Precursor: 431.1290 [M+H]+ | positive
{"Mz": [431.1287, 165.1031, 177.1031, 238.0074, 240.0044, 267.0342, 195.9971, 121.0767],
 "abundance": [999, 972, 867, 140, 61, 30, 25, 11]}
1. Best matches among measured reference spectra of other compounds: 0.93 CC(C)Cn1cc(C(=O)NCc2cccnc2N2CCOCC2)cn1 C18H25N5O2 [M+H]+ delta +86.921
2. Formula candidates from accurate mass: C21H20ClFN4O3 (+2.2 ppm), C10H19F5N6O7 (-4.2 ppm), C12H26Cl2F2N4O6 (+4.6 ppm); 257 CHNOPSFCl formulas within 10 ppm
3. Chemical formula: C21H20ClFN4O3
4. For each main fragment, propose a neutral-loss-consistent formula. 238.0074 C11H6ClFNO2+
5. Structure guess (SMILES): Cc1onc(-c2c(F)cccc2Cl)c1C(=O)NCc1cccnc1N1CCOCC1
6. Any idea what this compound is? 3-(2-chloro-6-fluorophenyl)-5-methyl-N-{[2-(morpholin-4-yl)pyridin-3-yl]methyl}-1,2-oxazole-4-carboxamide
7. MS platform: Bruker timsTOF Pro 2
8. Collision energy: 20 eV
9. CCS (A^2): 198.9
